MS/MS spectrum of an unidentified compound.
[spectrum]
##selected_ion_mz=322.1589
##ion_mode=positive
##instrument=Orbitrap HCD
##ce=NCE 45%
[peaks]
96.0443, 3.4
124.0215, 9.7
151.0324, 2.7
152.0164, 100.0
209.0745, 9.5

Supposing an [M+H]+ ion, M works out to 322.1589 - 1.0073 = 321.1516 Da.
Exam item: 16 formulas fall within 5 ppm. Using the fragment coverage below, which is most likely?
C9H23N9S2 -0.5 ppm, 8%
C16H23N3O2S +1.6 ppm, 100%
C13H24FN3O3S -1.9 ppm, 10%
C14H28NO3PS -3.5 ppm, 10%
C11H24ClN7S +4.3 ppm, 15%
In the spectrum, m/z 96.0443 is attributed to C5H6NO+ from C16H23N3O2S, which C11H24ClN7S cannot reproduce.
C16H23N3O2S is favoured by the fragmentation data (+1.6 ppm; RDBE 7).
Which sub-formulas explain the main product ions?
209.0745 C10H13N2OS+, loss of C6H11NO
152.0164 C7H6NOS+, loss of C9H18N2O
124.0215 C6H6NS+, loss of C10H18N2O2
96.0443 C5H6NO+, loss of C11H18N2OS
Candidate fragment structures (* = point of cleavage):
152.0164 *C(=O)c1cccnc1SC
124.0215 *c1cccnc1SC
The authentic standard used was 1-[2-(methylsulfanyl)pyridine-3-carbonyl]-4-(oxolan-3-yl)-1,4-diazepane, C16H23N3O2S, SMILES CSc1ncccc1C(=O)N1CCCN(C2CCOC2)CC1.
